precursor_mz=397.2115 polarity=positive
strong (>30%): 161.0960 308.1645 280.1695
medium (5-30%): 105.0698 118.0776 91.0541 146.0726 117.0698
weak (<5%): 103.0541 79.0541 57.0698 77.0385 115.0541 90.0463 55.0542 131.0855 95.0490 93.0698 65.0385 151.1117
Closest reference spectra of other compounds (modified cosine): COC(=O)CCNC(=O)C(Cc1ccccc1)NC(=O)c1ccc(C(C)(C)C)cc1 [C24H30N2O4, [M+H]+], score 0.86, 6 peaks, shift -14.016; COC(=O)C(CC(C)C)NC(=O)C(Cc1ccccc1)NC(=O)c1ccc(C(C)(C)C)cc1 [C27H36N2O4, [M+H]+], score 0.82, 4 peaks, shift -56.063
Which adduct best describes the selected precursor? [M+H]+
What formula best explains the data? C23H28N2O4
Which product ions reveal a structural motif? 91.0541 = benzyl/tropylium, 77.0385 = phenyl, 57.0698 = butyl cation
Proposed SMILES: COC(=O)CNC(=O)C(Cc1ccccc1)NC(=O)c1ccc(C(C)(C)C)cc1
Library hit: methyl N-((4-tert-butylphenyl)carbonyl)phenylalanylglycinate
Which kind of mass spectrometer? Orbitrap ID-X, MSn scans merged into one pseudo-MS2
Which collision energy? merged NCE 15/20/40/60
